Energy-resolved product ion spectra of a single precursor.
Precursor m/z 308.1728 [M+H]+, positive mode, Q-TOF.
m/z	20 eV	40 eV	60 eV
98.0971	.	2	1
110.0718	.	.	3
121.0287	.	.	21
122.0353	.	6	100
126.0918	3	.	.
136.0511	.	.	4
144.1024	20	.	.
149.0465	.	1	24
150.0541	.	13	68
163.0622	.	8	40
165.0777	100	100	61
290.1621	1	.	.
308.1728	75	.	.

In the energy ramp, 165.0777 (C7H9N4O+) starts as the base peak and 122.0353 (C5H4N3O+) ends as it.
Question: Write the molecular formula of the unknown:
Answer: C14H21N5O3
Question: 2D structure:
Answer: CC1CC(C(=O)O)CN(C(=O)Nc2cnc(N(C)C)nc2)C1
Question: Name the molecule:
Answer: 1-{[2-(dimethylamino)pyrimidin-5-yl]carbamoyl}-5-methylpiperidine-3-carboxylic acid
